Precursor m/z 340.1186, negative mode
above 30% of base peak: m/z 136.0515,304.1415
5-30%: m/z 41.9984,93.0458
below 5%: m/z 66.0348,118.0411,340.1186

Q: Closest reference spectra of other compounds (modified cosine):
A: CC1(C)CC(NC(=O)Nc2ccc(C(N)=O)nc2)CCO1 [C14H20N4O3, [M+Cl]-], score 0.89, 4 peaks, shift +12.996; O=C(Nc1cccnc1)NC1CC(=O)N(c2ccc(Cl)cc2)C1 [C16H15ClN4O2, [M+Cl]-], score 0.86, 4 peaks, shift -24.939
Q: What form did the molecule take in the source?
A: [M+Cl]-
Q: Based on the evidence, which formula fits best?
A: C14H19N5O3
Q: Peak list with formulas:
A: 304.1415 C14H18N5O3-; 136.0515 C6H6N3O-; 93.0458 C5H5N2-; 66.0348 C4H4N-; 41.9984 CNO-
Q: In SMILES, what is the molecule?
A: c1cc(C(N)=O)ncc1NC(=O)NC1CCN(C(=O)CC)C1
Q: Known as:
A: 5-{[(1-propanoylpyrrolidin-3-yl)carbamoyl]amino}pyridine-2-carboxamide
Q: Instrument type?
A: Orbitrap ID-X, MSn scans merged into one pseudo-MS2
Q: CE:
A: NCE 15/20/40/60 merged
